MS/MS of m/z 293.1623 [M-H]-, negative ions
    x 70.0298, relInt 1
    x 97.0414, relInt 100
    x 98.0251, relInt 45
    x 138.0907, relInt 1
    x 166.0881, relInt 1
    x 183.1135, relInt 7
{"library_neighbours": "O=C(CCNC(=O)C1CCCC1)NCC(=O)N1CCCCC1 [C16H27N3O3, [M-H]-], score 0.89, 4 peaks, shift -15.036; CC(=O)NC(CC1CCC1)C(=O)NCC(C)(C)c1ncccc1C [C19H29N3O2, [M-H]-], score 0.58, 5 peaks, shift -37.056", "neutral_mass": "294.1692", "formula": "C14H22N4O3", "fragments": "183.1135 C9H15N2O2-; 98.0251 C4H4NO2-; 97.0414 C4H5N2O-", "smiles": "Cc1noc(CCNC(=O)C2CC(=O)N(CC(C)C)C2)n1", "instrument": "Bruker timsTOF Pro 2", "collision_energy": "40 eV", "ccs": "178.3"}
